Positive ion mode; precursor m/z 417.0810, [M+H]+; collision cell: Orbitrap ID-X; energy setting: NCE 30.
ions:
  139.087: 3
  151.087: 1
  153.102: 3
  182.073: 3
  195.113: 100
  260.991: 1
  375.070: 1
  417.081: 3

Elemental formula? C20H21BrN2O3. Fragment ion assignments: 195.113 C10H15N2O2+, 153.102 C8H13N2O+. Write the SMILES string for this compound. c1(Br)ccc2cc(OCC(O)Cn3nc(C)c(C(C)=O)c3C)ccc2c1.
